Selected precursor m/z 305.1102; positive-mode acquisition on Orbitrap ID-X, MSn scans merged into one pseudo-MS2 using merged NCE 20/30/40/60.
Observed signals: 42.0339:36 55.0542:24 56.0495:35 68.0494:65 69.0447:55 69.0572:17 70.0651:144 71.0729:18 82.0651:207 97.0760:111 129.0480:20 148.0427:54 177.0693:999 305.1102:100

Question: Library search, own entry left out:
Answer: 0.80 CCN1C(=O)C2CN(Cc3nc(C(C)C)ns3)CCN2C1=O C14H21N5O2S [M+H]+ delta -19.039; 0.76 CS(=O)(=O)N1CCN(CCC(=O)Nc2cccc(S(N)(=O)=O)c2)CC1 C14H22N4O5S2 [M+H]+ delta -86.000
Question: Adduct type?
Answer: [M+H]+
Question: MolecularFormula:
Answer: C11H20N4O2S2
Question: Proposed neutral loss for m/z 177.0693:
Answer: C5H8N2S
Question: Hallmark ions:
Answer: 70.0651 = pyrrolinium (proline/pyrrolidine immonium)
Question: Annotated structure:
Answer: O=S(C)(=O)NC1CCN(Cc2nc(C(C)C)ns2)C1
